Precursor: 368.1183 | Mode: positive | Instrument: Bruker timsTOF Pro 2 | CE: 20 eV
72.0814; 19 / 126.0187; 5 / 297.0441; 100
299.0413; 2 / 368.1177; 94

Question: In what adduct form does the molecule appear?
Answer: [M+H]+
Question: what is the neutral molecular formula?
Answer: C17H19ClFN3O3
Question: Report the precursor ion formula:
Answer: C17H20ClFN3O3+
Question: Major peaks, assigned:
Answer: 297.0441 C13H11ClFN2O3+; 126.0187 C5H4NO3+; 72.0814 C4H10N+
Question: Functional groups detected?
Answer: amide; methoxy; tertiary amine; benzene ring; pyrrolidine; aryl fluoride; aryl chloride
Question: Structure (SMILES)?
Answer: c1ccc(Cl)c(C(CNC(=O)c2cc(OC)no2)N2CCCC2)c1F
